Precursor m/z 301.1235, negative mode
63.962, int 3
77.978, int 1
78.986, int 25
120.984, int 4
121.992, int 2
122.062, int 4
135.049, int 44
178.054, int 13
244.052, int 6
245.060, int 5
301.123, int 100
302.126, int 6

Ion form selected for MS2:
[M-H]-
Which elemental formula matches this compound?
C13H22N2O4S
Equivalents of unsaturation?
4
Present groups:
amide, lactam, sulfone
Compound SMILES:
CC(C)(C)S(=O)(=O)CC(=O)NC1CC(=O)N(C2CC2)C1
Instrument:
Bruker timsTOF Pro 2
Collision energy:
20/40/60 eV combined
CCS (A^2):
174.1
